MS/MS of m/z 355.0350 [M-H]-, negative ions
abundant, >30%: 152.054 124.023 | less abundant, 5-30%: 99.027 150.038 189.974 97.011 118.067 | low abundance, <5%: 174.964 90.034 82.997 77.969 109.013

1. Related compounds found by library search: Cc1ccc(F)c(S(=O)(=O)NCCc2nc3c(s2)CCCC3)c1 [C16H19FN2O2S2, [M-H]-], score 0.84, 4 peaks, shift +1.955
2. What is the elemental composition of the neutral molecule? C15H17ClN2O2S2
3. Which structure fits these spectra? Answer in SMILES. O=S(=O)(NCCc1nc2c(s1)CCCC2)c1cccc(Cl)c1
4. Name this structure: 3-chloro-N-[2-(4,5,6,7-tetrahydro-1,3-benzothiazol-2-yl)ethyl]benzene-1-sulfonamide
5. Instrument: Bruker timsTOF Pro 2
6. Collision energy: 60 eV
7. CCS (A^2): 183.8
